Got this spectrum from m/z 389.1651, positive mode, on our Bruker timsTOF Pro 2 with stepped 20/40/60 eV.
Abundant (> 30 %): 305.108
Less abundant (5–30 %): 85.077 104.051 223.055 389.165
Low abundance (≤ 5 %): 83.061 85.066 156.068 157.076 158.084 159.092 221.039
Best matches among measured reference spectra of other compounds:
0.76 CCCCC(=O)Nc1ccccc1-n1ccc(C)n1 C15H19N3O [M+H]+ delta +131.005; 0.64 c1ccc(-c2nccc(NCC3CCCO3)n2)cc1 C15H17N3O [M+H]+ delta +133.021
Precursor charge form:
[M+H]+
Neutral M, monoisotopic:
388.1569
Formulas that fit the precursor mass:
C19H30ClO4P (+2.1 ppm), C19H24N4O3S (+2.3 ppm), C16H34ClO4PS (-6.6 ppm); 112 CHNOPSFCl formulas within 10 ppm
What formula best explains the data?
C19H24N4O3S
Q: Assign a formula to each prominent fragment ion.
305.108 C14H17N4O2S+, 85.077 C4H9N2+
What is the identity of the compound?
2,2-dimethyl-1-{4-[(2-phenylpyrimidin-5-yl)sulfonyl]piperazin-1-yl}propan-1-one
Assigned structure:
CC(C)(C)C(=O)N1CCN(S(=O)(=O)c2cnc(-c3ccccc3)nc2)CC1
